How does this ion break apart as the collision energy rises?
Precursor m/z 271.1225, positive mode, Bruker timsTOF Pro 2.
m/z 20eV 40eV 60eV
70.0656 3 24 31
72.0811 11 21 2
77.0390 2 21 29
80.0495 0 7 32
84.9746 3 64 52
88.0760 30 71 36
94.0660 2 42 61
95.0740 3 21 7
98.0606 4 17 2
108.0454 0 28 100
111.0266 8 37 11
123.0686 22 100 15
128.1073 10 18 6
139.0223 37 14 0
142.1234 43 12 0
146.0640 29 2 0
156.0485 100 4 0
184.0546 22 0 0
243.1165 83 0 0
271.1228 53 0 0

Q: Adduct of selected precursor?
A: [M+H]+
Q: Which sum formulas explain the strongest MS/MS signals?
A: 184.0546 C7H10N3OS+; 142.1234 C8H16NO+; 128.1073 C7H14NO+; 98.0606 C5H8NO+; 95.0740 C6H9N+; 88.0760 C4H10NO+; 80.0495 C5H6N+; 72.0811 C4H10N+
Q: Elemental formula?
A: C11H18N4O2S
Q: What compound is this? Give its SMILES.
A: CC(C)(CNC(=O)c1cnns1)N1CCOCC1
Q: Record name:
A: N-[2-methyl-2-(morpholin-4-yl)propyl]-1,2,3-thiadiazole-5-carboxamide
